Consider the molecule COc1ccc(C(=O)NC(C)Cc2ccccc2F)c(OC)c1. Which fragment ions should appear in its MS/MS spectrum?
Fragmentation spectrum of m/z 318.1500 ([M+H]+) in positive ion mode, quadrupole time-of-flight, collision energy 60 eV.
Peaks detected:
<peaks>
77.0390(16)
79.0181(7)
79.0546(2)
83.0297(11)
92.0259(11)
94.0419(6)
107.0132(21)
107.0498(6)
109.0453(100)
122.0366(51)
135.0446(12)
150.0320(15)
165.0555(51)
</peaks>
Collision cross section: 172.5
